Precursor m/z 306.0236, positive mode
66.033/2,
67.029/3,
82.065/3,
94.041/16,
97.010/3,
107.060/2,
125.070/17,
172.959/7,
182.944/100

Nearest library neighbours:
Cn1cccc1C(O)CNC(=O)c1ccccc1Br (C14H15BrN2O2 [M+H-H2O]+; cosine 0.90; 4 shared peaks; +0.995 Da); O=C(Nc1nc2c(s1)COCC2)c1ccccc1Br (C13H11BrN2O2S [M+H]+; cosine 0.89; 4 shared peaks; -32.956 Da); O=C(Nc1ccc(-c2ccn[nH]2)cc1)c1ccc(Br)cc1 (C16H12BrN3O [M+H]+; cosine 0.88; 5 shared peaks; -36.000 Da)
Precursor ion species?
[M+H]+
Chemical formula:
C13H12BrN3O
Canonical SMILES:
Cc1cc(C)nc(NC(=O)c2ccccc2Br)n1
MS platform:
Orbitrap ID-X
Collision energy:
60% (normalized)
